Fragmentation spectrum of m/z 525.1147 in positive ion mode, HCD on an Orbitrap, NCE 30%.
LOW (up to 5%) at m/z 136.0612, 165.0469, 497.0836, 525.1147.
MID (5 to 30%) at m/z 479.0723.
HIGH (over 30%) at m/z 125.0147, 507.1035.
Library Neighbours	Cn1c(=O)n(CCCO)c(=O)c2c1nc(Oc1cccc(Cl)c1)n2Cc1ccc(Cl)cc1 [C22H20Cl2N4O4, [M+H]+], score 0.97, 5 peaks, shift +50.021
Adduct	[M+H]+
Formula	C23H20ClF3N4O5
Neutral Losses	H2O (water) to 507.1035
Smiles	Cn1c(=O)n(CCCO)c(=O)c2c1nc(Oc1cccc(OC(F)(F)F)c1)n2Cc1ccc(Cl)cc1
